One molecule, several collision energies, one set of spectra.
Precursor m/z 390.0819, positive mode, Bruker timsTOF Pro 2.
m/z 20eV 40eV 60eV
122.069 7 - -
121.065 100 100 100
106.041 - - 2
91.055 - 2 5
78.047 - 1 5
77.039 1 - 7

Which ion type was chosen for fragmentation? [M+H]+. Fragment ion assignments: 121.065 C8H9O+. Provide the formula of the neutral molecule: C18H20BrN3O2. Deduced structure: COc1ccc(CN(CC(=O)Nc2ccc(Br)cn2)C2CC2)cc1. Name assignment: N-(5-bromopyridin-2-yl)-2-{cyclopropyl[(4-methoxyphenyl)methyl]amino}acetamide.
